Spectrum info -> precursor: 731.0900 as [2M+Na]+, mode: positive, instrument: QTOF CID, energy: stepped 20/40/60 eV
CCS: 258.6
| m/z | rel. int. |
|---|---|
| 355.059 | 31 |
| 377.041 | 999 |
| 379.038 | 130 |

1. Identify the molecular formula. C15H15FN2O3S2
